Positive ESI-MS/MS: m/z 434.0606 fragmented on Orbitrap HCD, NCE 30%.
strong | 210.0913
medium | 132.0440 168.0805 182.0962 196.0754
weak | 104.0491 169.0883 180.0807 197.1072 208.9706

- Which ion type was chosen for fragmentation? [M+H]+
- Determine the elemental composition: C21H16BrN5O
- 2D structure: O=C(Cn1nnnc1-c1ccc(Br)cc1)N(c1ccccc1)c1ccccc1
- Name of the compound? 2-[5-(4-bromophenyl)-1H-tetraazol-1-yl]-N,N-diphenylacetamide
